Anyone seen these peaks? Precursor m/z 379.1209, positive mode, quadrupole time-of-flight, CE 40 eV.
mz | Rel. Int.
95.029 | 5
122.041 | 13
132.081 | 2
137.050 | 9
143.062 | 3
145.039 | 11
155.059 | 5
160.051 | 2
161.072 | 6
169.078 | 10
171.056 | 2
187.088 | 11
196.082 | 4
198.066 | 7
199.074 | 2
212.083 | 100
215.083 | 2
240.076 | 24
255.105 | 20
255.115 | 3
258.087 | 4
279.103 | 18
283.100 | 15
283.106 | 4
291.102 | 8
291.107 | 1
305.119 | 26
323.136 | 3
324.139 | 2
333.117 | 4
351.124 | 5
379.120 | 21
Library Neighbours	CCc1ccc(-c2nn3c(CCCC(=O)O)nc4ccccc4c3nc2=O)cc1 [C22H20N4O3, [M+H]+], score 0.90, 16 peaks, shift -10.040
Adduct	[M+H]+
Neutral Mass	378.1128
Formula	C20H15FN4O3
Fragments	351.124 C19H16FN4O2+; 333.117 C19H14FN4O+; 305.119 C18H14FN4+; 279.103 C16H12FN4+; 95.029 C6H4F+
Neutral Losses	CO (carbon monoxide) to 351.124; CH2O2 (formic acid (or H2O + CO)) to 333.117
Smiles	O=C(O)CCCc1nc2ccccc2c2nc(=O)c(-c3ccc(F)cc3)nn12
